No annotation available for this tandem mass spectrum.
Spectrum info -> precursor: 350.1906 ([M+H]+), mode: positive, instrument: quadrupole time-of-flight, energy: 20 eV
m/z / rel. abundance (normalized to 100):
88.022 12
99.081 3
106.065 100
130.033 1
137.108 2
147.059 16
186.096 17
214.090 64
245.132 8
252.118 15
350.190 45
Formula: C18H27N3O2S
Groups: amide, thioether, pyridine
Smiles: CN(CCc1ccncc1)C(=O)C1CSCN1C(=O)CC(C)(C)C
